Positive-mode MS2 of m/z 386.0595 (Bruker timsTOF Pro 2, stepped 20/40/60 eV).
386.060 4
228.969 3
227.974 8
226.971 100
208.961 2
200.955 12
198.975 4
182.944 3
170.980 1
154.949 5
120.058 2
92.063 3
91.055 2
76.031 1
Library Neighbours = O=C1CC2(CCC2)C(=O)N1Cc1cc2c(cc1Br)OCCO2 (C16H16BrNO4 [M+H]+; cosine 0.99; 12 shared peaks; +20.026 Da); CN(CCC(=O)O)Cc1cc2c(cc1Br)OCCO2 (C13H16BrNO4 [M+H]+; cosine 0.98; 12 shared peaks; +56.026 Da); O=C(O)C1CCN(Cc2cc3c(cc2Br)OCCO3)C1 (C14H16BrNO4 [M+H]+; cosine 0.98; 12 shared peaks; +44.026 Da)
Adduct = [M+H]+
Formula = C16H20BrNO5
Fragments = 226.971 C9H8BrO2+; 200.955 C7H6BrO2+; 198.975 C8H8BrO+; 154.949 C6H4Br+; 92.063 C7H8+
Smiles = O1CCOc2cc(Br)c(CNC3(CC(=O)O)CCOCC3)cc21
Name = 2-(4-{[(7-bromo-2,3-dihydro-1,4-benzodioxin-6-yl)methyl]amino}oxan-4-yl)acetic acid
